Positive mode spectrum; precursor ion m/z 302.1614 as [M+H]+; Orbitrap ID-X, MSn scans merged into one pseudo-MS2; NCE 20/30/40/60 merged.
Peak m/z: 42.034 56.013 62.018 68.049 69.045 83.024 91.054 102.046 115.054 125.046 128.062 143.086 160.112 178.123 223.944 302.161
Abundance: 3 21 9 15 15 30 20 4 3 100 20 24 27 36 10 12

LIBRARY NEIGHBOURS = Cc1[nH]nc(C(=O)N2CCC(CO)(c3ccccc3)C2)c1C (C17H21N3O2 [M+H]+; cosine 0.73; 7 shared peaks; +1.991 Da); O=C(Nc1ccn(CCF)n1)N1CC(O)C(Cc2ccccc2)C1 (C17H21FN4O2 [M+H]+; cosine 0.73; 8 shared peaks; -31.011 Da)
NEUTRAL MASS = 301.1539
FORMULA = C15H19N5O2
FRAGMENTS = 178.123 C11H16NO+; 125.046 C4H5N4O+; 83.024 C3H3N2O+
DIAGNOSTIC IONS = 91.054 = benzyl/tropylium
RDBE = 9
GROUPS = alcohol; urea; benzene ring; pyrrolidine
SMILES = Cn1nncc1NC(=O)N1CC(O)C(Cc2ccccc2)C1
